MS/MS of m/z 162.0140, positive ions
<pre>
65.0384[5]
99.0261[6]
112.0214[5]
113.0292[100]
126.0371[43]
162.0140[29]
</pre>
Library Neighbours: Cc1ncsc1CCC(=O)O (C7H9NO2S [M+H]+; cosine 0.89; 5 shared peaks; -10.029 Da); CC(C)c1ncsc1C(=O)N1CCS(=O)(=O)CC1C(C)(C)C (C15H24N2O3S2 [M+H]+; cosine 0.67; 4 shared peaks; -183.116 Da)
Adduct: [M+H]+
Neutral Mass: 161.0066
Formula: C6H8ClNS
Neutral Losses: ClH (hydrogen chloride) to 126.0371
Smiles: Cc1ncsc1CCCl
Name: Clomethiazole
Instrument: Orbitrap ID-X
Collision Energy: 45% (normalized)
